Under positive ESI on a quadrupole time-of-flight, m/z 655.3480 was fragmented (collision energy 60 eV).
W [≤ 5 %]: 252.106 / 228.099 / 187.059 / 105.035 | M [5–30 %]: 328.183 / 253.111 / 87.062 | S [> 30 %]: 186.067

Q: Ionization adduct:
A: [2M+H]+
Q: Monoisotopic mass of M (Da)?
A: 327.1695
Q: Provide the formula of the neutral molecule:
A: C17H21N5O2
Q: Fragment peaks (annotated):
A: 186.067 C10H8N3O+
Q: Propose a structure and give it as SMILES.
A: Cc1cc(C(=O)N2CC3OCCN(C)C3C2)ccc1-n1cncn1
Q: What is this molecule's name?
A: 1-{4-[(4aS,7aR)-4-methyl-octahydropyrrolo[3,4-b][1,4]oxazine-6-carbonyl]-2-methylphenyl}-1H-1,2,4-triazole
